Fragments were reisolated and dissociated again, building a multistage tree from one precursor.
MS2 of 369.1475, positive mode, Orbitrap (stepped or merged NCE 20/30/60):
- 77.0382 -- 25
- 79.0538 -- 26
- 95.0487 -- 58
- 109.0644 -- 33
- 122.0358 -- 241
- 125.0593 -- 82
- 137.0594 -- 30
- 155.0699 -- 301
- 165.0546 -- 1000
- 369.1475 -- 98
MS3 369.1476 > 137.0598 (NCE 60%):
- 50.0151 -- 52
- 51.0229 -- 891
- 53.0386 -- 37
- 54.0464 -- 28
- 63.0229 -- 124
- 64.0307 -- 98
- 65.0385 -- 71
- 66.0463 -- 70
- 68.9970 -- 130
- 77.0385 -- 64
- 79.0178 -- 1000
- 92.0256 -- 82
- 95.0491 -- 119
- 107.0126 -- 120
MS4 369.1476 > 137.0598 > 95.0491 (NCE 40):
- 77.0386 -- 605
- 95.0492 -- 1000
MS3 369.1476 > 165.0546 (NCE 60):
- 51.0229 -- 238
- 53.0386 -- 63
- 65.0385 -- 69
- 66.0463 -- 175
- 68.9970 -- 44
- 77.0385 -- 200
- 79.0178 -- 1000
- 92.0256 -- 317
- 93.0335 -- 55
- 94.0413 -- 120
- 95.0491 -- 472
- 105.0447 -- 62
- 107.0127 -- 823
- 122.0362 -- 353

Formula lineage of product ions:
C17H25N2O5S+ -(C9H16N2O3S)-> C8H9O2+ -(C2H2O)-> C6H7O+
C17H25N2O5S+ -(C8H16N2O2S)-> C9H9O3+
Q: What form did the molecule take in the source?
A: [M+H]+
Q: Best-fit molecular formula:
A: C17H24N2O5S
Q: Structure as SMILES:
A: COc1cc(OC)cc(C(=O)N2CCN(C3CCS(=O)(=O)C3)CC2)c1
